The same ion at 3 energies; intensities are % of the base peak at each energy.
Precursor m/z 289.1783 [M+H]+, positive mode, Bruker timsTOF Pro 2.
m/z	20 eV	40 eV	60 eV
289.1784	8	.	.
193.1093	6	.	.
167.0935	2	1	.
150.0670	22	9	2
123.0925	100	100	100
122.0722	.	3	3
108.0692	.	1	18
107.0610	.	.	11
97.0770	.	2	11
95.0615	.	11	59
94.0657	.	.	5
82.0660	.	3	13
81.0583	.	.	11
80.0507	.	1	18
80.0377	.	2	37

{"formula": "C14H20N6O", "name": "N-[1-(1,5-dimethyl-1H-pyrazol-4-yl)ethyl]-5-(dimethylamino)pyrazine-2-carboxamide", "smiles": "Cc1c(C(C)NC(=O)c2cnc(N(C)C)cn2)cnn1C"}
